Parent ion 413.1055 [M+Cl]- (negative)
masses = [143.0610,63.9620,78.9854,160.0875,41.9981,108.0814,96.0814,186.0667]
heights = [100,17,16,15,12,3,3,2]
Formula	C17H22N4O4S
Fragments	160.0875 C9H10N3-, 108.0814 C7H10N-, 78.9854 CH3O2S-, 63.9620 O2S-, 41.9981 CNO-
Smiles	C1CC2(CN(C(=O)NC(C)c3nc4ccccc4[nH]3)CCO2)CS1(=O)=O
Instrument	Orbitrap ID-X
Collision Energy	NCE 60
